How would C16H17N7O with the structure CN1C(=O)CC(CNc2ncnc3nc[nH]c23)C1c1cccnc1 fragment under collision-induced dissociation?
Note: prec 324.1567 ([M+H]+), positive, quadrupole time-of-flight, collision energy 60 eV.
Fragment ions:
S, above 30% of base peak:
148.0631; 130.0662; 119.0358; 118.0657; 117.0580
M, 5-30%:
158.0606; 146.0602; 136.0626; 132.0816; 121.0759; 121.0512; 103.0549; 94.0401; 92.0501; 92.0248; 91.0546
